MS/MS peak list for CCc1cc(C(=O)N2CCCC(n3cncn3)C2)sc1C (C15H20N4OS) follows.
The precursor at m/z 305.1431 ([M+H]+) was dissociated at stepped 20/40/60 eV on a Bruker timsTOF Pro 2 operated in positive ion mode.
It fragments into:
dominant [> 30 %]: 153.0376 | intermediate [5–30 %]: 91.0546; 236.1107 | minor [≤ 5 %]: 110.0187; 179.0930; 305.1433
